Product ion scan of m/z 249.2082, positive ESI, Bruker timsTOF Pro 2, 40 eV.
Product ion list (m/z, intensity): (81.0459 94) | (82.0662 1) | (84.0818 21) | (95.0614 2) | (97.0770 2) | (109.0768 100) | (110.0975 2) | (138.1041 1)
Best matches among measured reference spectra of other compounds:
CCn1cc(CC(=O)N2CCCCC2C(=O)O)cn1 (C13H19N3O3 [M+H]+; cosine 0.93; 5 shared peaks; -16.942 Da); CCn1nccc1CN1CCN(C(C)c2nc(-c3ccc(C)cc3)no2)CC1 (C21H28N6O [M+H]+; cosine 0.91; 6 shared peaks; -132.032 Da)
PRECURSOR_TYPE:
[M+H]+
Formulas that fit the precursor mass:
C11H25FN4O (-1.3 ppm), C14H24N4 (+3.3 ppm), C13H29ClN2 (-4.0 ppm); 4 CHNOPSFCl formulas within 10 ppm
Chemical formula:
C14H24N4
Major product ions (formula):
109.0768 C6H9N2+, 84.0818 C5H10N+, 81.0459 C4H5N2+
Determine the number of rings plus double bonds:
5
Connectivity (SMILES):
CCn1nccc1CN(CC1CCCN1)C1CC1
